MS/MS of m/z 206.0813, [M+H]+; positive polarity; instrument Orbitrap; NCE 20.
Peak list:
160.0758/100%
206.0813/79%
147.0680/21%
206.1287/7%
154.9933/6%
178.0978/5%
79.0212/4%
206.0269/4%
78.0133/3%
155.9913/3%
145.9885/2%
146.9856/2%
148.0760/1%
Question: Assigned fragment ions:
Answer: 160.0758 C10H10NO+, 147.0680 C9H9NO+
Question: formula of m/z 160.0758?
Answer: C10H10NO+
Question: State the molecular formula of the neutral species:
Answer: C11H11NO3
Question: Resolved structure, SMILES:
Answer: COc1ccc2c(ccn2CC(=O)O)c1
